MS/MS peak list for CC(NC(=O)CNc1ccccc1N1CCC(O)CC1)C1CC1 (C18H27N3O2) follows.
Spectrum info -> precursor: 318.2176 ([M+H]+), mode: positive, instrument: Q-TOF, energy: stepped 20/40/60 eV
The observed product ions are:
m/z        I(rel)     Ion
================================
119.062    9          C7H7N2+
131.062    3          C8H7N2+
133.077    18         C8H9N2+
145.077    3          C9H9N2+
146.085    5          C9H10N2+
147.092    2          C9H11N2+
161.108    14         C10H13N2+
173.108    3          C11H13N2+
187.124    20         C12H15N2+
205.135    17         C12H17N2O+
250.156    4          C13H20N3O2+
300.208    2          C18H26N3O+
318.218    100        C18H28N3O2+
Collision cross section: 178.8
